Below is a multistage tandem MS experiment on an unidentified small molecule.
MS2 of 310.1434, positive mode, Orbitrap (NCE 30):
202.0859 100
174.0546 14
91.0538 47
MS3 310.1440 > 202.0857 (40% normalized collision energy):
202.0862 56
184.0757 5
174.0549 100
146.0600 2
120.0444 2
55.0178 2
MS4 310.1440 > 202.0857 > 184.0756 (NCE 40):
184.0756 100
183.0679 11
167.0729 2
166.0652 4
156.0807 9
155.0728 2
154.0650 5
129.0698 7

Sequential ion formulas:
C19H20NO3+ -(C7H8O)-> C12H12NO2+ -(H2O)-> C12H10NO+
{"adduct": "[M+H]+", "formula": "C19H19NO3", "smiles": "O=c1c(CCCOCc2ccccc2)c(O)[nH]c2ccccc12"}
